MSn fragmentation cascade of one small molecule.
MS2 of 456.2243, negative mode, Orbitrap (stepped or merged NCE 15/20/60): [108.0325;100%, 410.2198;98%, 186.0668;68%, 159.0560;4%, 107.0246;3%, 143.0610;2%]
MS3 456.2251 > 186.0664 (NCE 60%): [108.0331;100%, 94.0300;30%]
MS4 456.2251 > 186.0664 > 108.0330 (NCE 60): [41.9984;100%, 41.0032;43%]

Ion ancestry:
C23H30N5O5- -(C13H22N2O4)-> C10H8N3O- -(C5H4N)-> C5H4N2O-
Adduct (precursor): [M+HCOO]-
Formula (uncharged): C22H29N5O3
Which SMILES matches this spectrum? N1(C(=O)C(CC)CC)CCC(NC(=O)Nc2ccc(Oc3cccnc3)nc2)CC1
